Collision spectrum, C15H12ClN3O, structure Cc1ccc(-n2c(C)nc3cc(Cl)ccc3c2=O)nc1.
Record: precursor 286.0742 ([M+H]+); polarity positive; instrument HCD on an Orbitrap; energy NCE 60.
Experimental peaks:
<5%	178.0054; 106.0649; 79.0540
5-30%	286.0750; 269.0483; 245.0480; 164.0009; 150.0104; 135.0551; 126.0103
>30%	177.0214; 154.0053; 124.0755; 110.0598; 92.0492; 65.0383
